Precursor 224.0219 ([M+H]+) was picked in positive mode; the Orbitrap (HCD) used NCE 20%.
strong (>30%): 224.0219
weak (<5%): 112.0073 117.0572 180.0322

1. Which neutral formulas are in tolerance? C8H6N3O3P (-0.2 ppm), C9H6ClN3O2 (-1.0 ppm), C6H9NO6S (-1.9 ppm); 6 CHNOPSFCl formulas within 5 ppm
2. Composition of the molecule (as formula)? C9H6ClN3O2
3. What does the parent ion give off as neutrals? CO2 (carbon dioxide) to 180.0322
4. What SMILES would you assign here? O=C(O)c1cnnn1-c1ccccc1Cl
